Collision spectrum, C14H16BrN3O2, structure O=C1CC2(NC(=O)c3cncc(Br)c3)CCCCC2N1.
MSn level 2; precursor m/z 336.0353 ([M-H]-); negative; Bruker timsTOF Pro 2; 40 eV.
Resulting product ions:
'78.919','100' Br-
'137.072','3' C7H9N2O-
'155.945','15' C5H3BrN-
'179.083','6' C9H11N2O2-
'180.941','9' C6H2BrN2-
'198.951','36' C6H4BrN2O-
'336.036','14' C14H15BrN3O2-
